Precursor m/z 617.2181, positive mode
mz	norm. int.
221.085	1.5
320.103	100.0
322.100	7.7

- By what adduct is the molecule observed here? [2M+Na]+
- Neutral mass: 297.1147
- What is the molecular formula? C13H19N3O3S
- What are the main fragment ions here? 320.103 C13H19N3NaO3S+
- Instrument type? Bruker timsTOF Pro 2
- Collision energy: 40 eV
- CCS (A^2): 235.8
